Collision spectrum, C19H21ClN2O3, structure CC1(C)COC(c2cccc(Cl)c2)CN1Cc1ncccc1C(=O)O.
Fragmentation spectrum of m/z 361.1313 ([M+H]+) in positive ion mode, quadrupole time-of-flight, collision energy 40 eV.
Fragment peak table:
medium (5-30%): m/z 154.0423 272.0572 125.0159 166.0426 108.0451 138.0237 236.0954 124.0401 254.0370 245.0845 118.0659
strong (30-100%): m/z 153.0345 271.0643 136.0398 289.0747 152.0586
CCS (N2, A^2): 187.9
